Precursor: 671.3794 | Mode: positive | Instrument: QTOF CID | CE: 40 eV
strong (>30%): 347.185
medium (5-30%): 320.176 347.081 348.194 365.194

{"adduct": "[2M+Na]+", "formula": "C19H24N4O"}
